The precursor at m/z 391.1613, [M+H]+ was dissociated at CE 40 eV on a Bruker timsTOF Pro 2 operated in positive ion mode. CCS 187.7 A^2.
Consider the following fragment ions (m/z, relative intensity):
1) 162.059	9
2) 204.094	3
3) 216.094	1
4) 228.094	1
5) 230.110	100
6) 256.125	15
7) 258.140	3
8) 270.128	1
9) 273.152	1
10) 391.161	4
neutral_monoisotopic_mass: 390.1526. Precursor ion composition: C19H24FN4O2S+. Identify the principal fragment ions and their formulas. 256.125 C15H15FN3+; 230.110 C13H13FN3+; 162.059 C6H12NO2S+. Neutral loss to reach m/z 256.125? C4H9NO2S. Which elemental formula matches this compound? C19H23FN4O2S. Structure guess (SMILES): C1CN(c2ncc(C)c(-c3ccccc3F)n2)CCN1C1CCS(=O)(=O)C1.
